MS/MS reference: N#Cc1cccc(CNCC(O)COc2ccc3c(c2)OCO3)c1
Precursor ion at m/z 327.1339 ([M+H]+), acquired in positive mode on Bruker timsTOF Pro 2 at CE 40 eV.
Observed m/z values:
Strong, above 30% of base peak: 116.050
Medium, 5-30%: 89.039	138.031	145.077	147.045	189.103
Weak, below 5%: 119.049	131.061
CCS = 179.0
